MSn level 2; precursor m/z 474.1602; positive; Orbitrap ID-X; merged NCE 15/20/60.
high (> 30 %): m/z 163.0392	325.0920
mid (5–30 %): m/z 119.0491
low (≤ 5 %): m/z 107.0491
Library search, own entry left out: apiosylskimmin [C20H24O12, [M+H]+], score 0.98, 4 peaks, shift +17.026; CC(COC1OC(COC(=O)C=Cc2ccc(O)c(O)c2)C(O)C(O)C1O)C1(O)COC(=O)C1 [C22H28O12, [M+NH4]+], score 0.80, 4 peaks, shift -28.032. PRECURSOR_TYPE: [M+NH4]+. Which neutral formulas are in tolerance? C14H31ClFN2O7PS (+0.3 ppm), C20H24O12 (-0.9 ppm), C15H24F4O11 (+2.0 ppm), C16H27Cl2FN6O2S (-3.0 ppm); 169 CHNOPSFCl formulas within 5 ppm. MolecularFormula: C20H24O12. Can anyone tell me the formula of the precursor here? C20H28NO12+. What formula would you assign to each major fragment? 325.0920 C15H17O8+, 163.0392 C9H7O3+, 119.0491 C8H7O+. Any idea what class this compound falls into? Phenylpropanoids and polyketides > Coumarins and derivatives > Coumarin glycosides. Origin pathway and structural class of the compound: Shikimates and Phenylpropanoids; Coumarins. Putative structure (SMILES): O=c1ccc2ccc(OC3OC(COC4OCC(O)C(O)C4O)C(O)C(O)C3O)cc2o1.
